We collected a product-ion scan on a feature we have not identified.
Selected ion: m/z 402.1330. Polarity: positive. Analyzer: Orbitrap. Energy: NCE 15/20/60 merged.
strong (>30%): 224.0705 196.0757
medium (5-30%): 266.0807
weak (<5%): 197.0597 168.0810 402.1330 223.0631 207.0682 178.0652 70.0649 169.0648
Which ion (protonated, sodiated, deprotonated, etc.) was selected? [M+H]+. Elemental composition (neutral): C24H19NO5. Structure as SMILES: CC(=O)Oc1ccc(C2(c3ccc(OC(C)=O)cc3)C(=O)Nc3ccccc32)cc1. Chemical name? Oxyphenisatin acetate.
